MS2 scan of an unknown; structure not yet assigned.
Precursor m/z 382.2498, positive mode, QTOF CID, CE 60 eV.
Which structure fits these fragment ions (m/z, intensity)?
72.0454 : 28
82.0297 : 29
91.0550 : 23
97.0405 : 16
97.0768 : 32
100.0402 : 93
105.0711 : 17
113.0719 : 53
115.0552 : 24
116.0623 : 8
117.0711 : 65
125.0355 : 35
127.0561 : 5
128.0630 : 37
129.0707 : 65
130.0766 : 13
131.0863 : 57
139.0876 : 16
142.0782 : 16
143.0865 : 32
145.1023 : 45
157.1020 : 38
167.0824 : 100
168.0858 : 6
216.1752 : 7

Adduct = [M+H]+
Formula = C23H31N3O2
Smiles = CC(C)c1nnc(CCC(=O)N2CCCC3(CCCCc4ccccc43)C2)o1
